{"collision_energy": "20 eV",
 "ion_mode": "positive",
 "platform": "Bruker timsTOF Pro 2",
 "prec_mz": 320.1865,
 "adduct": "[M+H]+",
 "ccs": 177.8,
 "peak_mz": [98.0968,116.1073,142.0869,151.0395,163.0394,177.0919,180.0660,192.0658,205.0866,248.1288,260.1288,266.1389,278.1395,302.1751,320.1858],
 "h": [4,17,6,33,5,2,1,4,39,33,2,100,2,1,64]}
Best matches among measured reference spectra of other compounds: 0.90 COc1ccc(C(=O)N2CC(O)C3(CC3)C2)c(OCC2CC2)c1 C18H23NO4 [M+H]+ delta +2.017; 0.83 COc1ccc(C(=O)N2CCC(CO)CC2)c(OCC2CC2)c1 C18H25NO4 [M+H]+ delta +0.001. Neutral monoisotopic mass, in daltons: 319.1784. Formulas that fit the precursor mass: C18H25NO4 (+2.7 ppm), C8H23F2N7O4 (+4.0 ppm), C12H26N5O3P (+5.9 ppm), C13H25F4NO3 (+6.8 ppm); 19 CHNOPSFCl formulas within 10 ppm. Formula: C18H25NO4. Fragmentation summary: 266.1389 C14H20NO4+, 248.1288 C14H18NO3+, 205.0866 C12H13O3+, 163.0394 C9H7O3+, 151.0395 C8H7O3+, 142.0869 C7H12NO2+, 116.1073 C6H14NO+, 98.0968 C6H12N+. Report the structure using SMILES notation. c1(OCC2CC2)cc(OC)ccc1C(=O)N1CCC(C)(O)CC1.
